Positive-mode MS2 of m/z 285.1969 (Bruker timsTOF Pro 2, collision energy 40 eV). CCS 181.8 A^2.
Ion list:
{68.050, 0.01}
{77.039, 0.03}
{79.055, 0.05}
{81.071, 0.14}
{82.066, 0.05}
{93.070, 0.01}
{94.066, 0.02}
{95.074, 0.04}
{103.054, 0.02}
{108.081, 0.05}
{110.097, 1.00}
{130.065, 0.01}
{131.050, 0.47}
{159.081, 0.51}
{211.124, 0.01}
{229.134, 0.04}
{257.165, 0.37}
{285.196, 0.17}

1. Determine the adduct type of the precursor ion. [M+H]+
2. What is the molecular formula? C18H24N2O
3. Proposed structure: O=C(NC12CCCN(CC1)C2)c1ccc(C2CCC2)cc1
